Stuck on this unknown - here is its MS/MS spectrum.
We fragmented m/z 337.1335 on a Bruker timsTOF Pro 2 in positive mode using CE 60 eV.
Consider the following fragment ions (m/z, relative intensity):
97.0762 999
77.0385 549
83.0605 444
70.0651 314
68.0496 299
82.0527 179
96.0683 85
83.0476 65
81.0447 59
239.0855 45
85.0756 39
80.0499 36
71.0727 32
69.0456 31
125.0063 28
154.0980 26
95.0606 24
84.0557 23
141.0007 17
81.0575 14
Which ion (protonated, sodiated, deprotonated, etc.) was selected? [M+H]+
What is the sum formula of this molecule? C15H20N4O3S
What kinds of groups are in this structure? tertiary amine; sulfonamide; benzene ring; piperazine
Name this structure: 1-(benzenesulfonyl)-4-[(5-ethyl-1,2,4-oxadiazol-3-yl)methyl]piperazine
Top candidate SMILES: c1cccc(S(=O)(=O)N2CCN(Cc3noc(CC)n3)CC2)c1
